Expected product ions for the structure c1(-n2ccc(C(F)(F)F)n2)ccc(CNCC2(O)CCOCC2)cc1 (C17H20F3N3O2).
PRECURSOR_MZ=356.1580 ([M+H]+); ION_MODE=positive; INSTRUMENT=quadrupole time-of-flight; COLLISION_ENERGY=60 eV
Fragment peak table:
[89.039,138];
[90.047,173];
[103.055,133];
[109.046,96];
[128.061,421];
[130.066,173];
[155.061,232];
[177.052,266];
[178.048,303];
[182.035,175];
[205.058,145];
[225.064,999]
